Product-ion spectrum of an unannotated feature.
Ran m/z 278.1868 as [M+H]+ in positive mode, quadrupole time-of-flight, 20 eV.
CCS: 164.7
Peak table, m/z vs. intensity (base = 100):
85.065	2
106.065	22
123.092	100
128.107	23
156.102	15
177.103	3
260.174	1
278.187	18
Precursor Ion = C15H24N3O2+
Formula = C15H23N3O2
Rdbe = 6
Smiles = CC(NC(=O)C(C)(C)C)C(=O)NC(C)c1ccccn1
